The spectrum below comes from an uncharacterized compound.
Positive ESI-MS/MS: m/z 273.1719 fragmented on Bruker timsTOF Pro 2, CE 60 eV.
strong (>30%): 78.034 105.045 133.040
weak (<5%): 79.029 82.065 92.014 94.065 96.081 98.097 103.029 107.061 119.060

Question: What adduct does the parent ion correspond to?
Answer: [M+H]+
Question: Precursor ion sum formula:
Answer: C15H21N4O+
Question: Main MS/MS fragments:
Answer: 133.040 C7H5N2O+; 105.045 C6H5N2+; 103.029 C6H3N2+; 78.034 C5H4N+
Question: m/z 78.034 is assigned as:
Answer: C5H4N+
Question: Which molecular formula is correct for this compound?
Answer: C15H20N4O
Question: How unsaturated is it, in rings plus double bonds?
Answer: 8
Question: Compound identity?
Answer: 1-methyl-5-{9-methyl-3,9-diazabicyclo[4.2.1]nonane-3-carbonyl}-1H-pyrrole-3-carbonitrile
Question: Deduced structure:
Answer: CN1C2CCC1CN(C(=O)c1cc(C#N)cn1C)CC2
